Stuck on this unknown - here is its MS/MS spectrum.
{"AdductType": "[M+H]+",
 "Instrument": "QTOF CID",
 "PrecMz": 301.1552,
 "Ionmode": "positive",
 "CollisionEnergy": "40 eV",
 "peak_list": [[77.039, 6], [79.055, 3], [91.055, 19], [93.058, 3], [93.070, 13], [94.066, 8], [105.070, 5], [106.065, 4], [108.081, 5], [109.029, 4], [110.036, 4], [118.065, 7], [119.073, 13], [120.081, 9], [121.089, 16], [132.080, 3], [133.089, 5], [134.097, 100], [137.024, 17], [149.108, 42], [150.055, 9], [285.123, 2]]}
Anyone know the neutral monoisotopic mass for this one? 300.1474
Can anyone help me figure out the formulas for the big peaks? 149.108 C9H13N2+, 137.024 C7H5O3+, 134.097 C9H12N+, 121.089 C8H11N+, 91.055 C7H7+
Which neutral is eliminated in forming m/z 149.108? C8H8O3
Assigned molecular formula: C17H20N2O3
Canonical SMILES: CN(Cc1cccc(N(C)C)c1)C(=O)c1cc(O)cc(O)c1
